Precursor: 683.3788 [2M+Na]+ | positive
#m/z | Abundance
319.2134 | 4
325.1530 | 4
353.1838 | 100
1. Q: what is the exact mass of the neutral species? 330.1943
2. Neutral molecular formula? C19H26N2O3
3. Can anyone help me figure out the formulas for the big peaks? 353.1838 C19H26N2NaO3+; 325.1530 C17H22N2NaO3+
4. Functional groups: amide, methoxy, benzene ring, pyrrolidine
5. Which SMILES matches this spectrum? CNC(=O)C1(COC)CCCN1C(=O)c1cccc(C2CCC2)c1
6. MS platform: Bruker timsTOF Pro 2
7. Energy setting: stepped 20/40/60 eV
8. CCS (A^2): 264.8
